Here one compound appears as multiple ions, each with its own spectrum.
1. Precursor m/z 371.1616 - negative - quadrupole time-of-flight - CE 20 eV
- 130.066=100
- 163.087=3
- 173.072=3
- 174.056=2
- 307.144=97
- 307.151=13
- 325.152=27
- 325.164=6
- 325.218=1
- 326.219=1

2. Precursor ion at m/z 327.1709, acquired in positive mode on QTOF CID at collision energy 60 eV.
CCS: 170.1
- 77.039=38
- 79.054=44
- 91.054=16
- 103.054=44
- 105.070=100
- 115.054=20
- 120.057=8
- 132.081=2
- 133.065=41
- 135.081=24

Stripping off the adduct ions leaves 326.1634 from 371.1616 as [M+HCOO]-; 326.1636 from 327.1709 as [M+H]+.
Question: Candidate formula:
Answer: C19H22N2O3
Question: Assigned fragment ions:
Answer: from the [M+HCOO]- precursor, 307.144 C19H19N2O2-, 130.066 C9H8N-
Question: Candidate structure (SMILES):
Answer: COc1cccc(CCNC(=O)NC2c3ccccc3CC2O)c1
Question: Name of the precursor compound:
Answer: 3-[(1S,2R)-2-hydroxy-2,3-dihydro-1H-inden-1-yl]-1-[2-(3-methoxyphenyl)ethyl]urea
